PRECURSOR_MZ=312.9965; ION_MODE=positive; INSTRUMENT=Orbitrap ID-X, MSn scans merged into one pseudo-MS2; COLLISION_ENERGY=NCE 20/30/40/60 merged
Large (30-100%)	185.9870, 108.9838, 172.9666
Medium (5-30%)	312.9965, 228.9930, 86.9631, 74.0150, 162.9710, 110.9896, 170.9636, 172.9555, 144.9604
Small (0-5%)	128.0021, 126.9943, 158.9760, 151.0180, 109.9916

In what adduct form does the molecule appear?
[M+H]+
What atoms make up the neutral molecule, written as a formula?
C13H10Cl2N2OS
Which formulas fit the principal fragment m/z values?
228.9930 C9H7Cl2N2O+; 185.9870 C8H6Cl2N+; 170.9636 C7H3Cl2N+; 144.9604 C6H3Cl2+; 110.9896 C5H3OS+; 108.9838 C6H2Cl+; 74.0150 C6H2+
What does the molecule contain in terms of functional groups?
amide; benzene ring; thiophene; aryl chloride
Which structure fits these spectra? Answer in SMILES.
CC(=NNC(=O)c1cccs1)c1cc(Cl)ccc1Cl
State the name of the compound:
N'-[1-(2,5-dichlorophenyl)ethylidene]-2-thiophenecarbohydrazide
